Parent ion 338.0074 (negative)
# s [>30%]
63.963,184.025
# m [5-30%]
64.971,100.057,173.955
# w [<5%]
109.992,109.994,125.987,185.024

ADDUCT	[M-H]-
CANDIDATE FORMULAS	C12H12ClF2NO4S (+0.9 ppm), C14H6N5O4P (-3.1 ppm), C15H11ClFNO3S (+4.3 ppm), C18H10ClNO2S (+7.7 ppm), C17H10NO3PS (+8.2 ppm); 114 CHNOPSFCl formulas within 10 ppm
FORMULA	C12H12ClF2NO4S
PRECURSOR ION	C12H11ClF2NO4S-
GROUPS	carboxylic acid; sulfonamide; benzene ring; aryl chloride
SMILES	O=C(O)c1cc(Cl)cc(S(=O)(=O)N(CC(F)F)C2CC2)c1
INSTRUMENT	Bruker timsTOF Pro 2
COLLISION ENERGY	40 eV
CCS	170.0
